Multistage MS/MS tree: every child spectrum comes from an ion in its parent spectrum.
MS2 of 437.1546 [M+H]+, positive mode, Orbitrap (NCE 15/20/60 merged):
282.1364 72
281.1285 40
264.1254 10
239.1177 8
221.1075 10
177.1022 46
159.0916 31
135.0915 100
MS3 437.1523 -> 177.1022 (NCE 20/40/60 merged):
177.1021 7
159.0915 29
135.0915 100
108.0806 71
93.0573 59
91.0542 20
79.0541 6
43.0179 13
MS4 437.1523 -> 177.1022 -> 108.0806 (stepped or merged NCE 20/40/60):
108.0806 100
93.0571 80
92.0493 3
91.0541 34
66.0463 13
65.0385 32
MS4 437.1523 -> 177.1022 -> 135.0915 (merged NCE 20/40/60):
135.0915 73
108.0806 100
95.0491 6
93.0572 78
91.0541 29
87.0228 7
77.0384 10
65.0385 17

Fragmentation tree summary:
C24H25N2O4S+ -(C14H12O3S)-> C10H13N2O+ -(C3H3NO)-> C7H10N+
C24H25N2O4S+ -(C14H12O3S)-> C10H13N2O+ -(C2H2O)-> C8H11N2+
Question: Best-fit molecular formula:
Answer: C24H24N2O4S
Question: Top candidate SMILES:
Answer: CC(=O)Nc1ccc(C)cc1N(CC(=O)c1ccccc1)S(=O)(=O)c1ccc(C)cc1
